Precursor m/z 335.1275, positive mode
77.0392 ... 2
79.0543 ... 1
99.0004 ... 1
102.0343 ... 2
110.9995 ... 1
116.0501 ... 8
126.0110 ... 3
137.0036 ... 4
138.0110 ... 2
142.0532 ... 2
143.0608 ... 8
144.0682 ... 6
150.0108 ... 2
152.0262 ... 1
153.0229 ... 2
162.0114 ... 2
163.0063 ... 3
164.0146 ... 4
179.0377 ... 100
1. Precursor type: [M+H]+
2. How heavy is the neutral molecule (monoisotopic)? 334.1197
3. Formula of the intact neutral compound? C16H19ClN4O2
4. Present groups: alcohol; urea; benzene ring; piperidine; pyrrolidine; imidazole; aryl chloride
5. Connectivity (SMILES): Cn1c(CNC(=O)N2CC3C(CO)C3C2)nc2cccc(Cl)c21
6. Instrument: Bruker timsTOF Pro 2
7. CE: 60 eV
8. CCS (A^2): 182.6
